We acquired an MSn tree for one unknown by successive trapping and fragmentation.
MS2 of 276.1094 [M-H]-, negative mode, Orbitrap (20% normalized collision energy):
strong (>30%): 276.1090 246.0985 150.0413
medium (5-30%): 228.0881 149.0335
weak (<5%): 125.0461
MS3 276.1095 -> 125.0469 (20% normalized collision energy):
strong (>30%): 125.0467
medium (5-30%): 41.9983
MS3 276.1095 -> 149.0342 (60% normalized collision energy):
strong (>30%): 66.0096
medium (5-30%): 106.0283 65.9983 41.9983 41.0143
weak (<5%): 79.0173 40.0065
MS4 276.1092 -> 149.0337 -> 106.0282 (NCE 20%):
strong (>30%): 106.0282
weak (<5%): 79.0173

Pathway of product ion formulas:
C12H14N5O3- -(C7H11O2)-> C5H3N5O- -(CHNO)-> C4H2N4-
{"formula": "C12H15N5O3", "name": "Entecavir", "smiles": "C=C1C(CO)C(O)CC1n1cnc2c(=O)nc(N)[nH]c21"}
